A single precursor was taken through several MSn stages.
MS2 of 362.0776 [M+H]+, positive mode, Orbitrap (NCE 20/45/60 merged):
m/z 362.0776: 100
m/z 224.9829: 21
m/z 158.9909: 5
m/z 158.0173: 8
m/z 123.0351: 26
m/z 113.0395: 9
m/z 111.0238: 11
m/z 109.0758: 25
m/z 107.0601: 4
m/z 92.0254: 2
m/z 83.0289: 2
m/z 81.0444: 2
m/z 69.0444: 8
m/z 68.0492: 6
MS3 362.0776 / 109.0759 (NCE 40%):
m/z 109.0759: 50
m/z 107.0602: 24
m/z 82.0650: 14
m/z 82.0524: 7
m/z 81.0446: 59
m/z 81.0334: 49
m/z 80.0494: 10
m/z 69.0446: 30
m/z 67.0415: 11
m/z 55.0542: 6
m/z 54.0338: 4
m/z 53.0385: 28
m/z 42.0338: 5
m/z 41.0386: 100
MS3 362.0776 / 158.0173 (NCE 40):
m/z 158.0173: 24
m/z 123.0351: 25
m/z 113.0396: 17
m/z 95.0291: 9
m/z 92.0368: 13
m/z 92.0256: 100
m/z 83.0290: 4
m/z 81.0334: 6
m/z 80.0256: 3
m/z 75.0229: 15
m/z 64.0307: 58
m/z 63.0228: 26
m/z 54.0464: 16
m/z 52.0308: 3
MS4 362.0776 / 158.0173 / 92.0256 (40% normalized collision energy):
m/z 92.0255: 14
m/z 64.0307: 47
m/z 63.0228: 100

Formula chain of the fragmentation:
C14H15F3N3O3S+, minus C8H6F3NO3S gives C6H9N2+
{"formula": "C14H14F3N3O3S", "smiles": "O=S(=O)(c1ccccc1OC(F)(F)F)N1CC(Cn2ccnc2)C1"}
